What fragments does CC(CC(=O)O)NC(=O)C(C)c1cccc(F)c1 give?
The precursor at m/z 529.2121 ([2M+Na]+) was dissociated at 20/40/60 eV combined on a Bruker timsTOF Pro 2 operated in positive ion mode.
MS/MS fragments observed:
73.0472 ... 0.066; 89.0598 ... 0.031 = C4H9O2+; 276.1007 ... 1.000 = C13H16FNNaO3+
